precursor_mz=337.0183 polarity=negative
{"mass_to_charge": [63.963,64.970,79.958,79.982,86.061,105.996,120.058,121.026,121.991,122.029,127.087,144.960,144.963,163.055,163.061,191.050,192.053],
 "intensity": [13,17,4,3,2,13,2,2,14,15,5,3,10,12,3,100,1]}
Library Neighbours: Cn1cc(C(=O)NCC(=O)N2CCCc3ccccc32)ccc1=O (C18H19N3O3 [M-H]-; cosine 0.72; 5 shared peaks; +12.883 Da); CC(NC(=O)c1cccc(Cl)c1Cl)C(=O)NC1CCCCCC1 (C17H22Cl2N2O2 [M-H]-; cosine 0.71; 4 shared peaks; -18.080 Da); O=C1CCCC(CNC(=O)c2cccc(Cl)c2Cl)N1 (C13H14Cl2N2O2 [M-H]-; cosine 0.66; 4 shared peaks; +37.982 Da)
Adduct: [M-H]-
Neutral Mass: 338.0259
Candidate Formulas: C12H16Cl2N2O3S (-0.9 ppm), C9H17Cl2FN2O4S (-4.2 ppm), C12H10ClF3N2O4 (-7.5 ppm); 132 CHNOPSFCl formulas within 10 ppm
Formula: C12H16Cl2N2O3S
Name: 2-(2,6-dichlorobenzenesulfonamido)-N-(propan-2-yl)propanamide
Smiles: CC(C)NC(=O)C(C)NS(=O)(=O)c1c(Cl)cccc1Cl
Instrument: Bruker timsTOF Pro 2
Collision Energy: 40 eV
Ccs: 168.4
